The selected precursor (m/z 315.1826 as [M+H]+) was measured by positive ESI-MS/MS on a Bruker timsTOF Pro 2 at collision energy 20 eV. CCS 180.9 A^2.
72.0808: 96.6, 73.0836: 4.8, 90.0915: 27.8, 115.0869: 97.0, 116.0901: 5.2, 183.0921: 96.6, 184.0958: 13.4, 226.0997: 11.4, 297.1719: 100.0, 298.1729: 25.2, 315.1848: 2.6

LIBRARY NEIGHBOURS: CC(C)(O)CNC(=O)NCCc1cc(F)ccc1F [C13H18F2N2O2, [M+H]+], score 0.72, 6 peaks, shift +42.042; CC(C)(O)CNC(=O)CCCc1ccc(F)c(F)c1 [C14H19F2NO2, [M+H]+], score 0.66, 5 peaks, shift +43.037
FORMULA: C17H22N4O2
GROUPS: alcohol; urea; benzene ring; pyrimidine
SMILES: CC(NC(=O)NCC(C)(C)O)c1ccc(-c2cncnc2)cc1
